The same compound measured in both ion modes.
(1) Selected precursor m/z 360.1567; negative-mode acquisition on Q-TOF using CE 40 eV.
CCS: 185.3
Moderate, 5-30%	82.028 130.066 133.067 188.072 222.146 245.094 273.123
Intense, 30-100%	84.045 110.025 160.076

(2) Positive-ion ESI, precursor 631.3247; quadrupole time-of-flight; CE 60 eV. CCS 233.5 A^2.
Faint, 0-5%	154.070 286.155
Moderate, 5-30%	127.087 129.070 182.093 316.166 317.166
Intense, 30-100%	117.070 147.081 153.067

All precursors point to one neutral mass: 315.1585 from 360.1567 as [M+HCOO]-, 315.1587 from 631.3247 as [2M+H]+.
Which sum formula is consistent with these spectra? C17H21N3O3. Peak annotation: from the [M+HCOO]- precursor, 273.123 C15H17N2O3-; 188.072 C11H10NO2-; 160.076 C10H10NO-; 110.025 C5H4NO2-; 84.045 C4H6NO-. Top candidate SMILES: C(C#N)C1(O)CCN(C(=O)NCc2cccc3c2CCOC3)C1.
